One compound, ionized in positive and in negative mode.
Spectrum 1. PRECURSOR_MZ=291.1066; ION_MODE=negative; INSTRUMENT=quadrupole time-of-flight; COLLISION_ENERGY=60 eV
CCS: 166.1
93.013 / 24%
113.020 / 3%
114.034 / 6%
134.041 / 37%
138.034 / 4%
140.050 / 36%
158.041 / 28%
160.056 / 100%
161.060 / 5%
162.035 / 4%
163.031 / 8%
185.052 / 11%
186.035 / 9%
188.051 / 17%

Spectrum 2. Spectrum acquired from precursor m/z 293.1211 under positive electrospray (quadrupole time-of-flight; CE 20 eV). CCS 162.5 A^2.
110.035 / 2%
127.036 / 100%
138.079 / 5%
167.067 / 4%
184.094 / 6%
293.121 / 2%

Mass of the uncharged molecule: 292.1139 from 291.1066 as [M-H]-; 292.1138 from 293.1211 as [M+H]+.
Question: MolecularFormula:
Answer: C14H14F2N4O
Question: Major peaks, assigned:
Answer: from the [M+H]+ precursor, 184.094 C10H12F2N+; 167.067 C10H9F2+; 127.036 C7H5F2+
Question: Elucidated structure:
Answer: Cc1n[nH]nc1C(=O)N(Cc1ccc(F)cc1F)C1CC1
